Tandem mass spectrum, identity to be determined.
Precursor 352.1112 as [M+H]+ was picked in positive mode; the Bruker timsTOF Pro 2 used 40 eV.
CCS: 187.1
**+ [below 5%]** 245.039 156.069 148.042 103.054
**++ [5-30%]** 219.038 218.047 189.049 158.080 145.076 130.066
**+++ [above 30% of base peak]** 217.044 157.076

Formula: C19H17N3O2S
Smiles: Cc1cccc(NC(=O)CSc2nccn(-c3ccccc3)c2=O)c1
